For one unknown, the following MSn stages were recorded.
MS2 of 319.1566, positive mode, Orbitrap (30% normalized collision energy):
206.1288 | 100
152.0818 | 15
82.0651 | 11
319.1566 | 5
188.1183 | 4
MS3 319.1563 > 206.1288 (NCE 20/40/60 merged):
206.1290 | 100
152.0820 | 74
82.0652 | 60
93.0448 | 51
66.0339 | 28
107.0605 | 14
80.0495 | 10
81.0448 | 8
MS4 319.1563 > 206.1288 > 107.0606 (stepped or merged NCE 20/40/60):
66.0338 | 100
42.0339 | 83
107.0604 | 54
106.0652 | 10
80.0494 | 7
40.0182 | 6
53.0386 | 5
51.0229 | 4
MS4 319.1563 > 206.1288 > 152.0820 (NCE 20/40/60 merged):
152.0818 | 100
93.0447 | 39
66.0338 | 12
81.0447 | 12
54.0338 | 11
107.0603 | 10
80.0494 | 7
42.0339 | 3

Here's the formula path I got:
C16H20FN4O2+ -(C5H4FNO)-> C11H16N3O+ -(C5H9NO)-> C6H7N2+
C16H20FN4O2+ -(C5H4FNO)-> C11H16N3O+ -(C4H6)-> C7H10N3O+
Give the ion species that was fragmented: [M+H]+. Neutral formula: C16H19FN4O2. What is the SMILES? Cc1cc(N2CCC(Oc3ncccc3F)CC2)nc(CO)n1.
